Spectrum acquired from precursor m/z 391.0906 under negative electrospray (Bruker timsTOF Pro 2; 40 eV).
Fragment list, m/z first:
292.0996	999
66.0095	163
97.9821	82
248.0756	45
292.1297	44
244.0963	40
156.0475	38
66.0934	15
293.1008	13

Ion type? [M-H]-
Neutral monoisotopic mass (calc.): 392.0977
Give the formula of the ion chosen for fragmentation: C17H19N4O3S2-
Key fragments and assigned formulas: 292.0996 C15H18NO3S-, 248.0756 C13H14NO2S-, 156.0475 C7H10NOS-, 97.9821 C2N3S-
Identify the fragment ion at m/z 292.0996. C15H18NO3S-
What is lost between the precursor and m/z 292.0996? C2HN3S
Predicted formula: C17H20N4O3S2
Ring/double-bond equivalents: 10
Which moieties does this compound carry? amide; aniline nitrogen; thioether; benzene ring
Can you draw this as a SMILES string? C1COc2ccc(C3(NC(=O)CSc4nnc(N)s4)CCCC3)cc2O1
Name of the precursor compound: 2-[(5-amino-1,3,4-thiadiazol-2-yl)sulfanyl]-N-[1-(2,3-dihydro-1,4-benzodioxin-6-yl)cyclopentyl]acetamide
